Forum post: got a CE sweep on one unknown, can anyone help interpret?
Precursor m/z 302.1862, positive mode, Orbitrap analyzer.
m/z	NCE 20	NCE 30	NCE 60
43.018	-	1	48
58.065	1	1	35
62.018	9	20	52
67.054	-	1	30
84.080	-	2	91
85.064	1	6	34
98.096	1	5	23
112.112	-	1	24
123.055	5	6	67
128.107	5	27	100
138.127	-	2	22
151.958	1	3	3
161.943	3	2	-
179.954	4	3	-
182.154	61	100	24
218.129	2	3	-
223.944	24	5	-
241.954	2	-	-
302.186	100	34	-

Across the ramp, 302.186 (C17H24N3O2+) is the base peak at the low end and 128.107 (C7H14NO+) at the high end.
1. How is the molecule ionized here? [M+H]+
2. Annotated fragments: 182.154 C11H20NO+, 138.127 C9H16N+, 128.107 C7H14NO+, 112.112 C7H14N+, 98.096 C6H12N+, 85.064 C5H9O+, 84.080 C5H10N+, 67.054 C5H7+
3. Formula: C17H23N3O2
4. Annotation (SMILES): C1CCC(CN2CCCC(COc3cc(C#N)ccn3)C2)O1
